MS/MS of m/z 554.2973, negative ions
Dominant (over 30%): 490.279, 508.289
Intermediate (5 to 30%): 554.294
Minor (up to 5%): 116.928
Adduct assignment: [M+HCOO]-
Which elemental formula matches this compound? C27H43NO8
Determine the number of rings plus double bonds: 7
Chemical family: Steroidal alkaloids
SMILES: CC1CCC2N(C1)CC1C(C(O)C(O)C3(O)C1CC14OC5(O)C(O)CCC1(C)C5CC(O)C34)C2(C)O
So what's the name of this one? Germine
MS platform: Orbitrap ID-X
Collision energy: 15% (normalized)
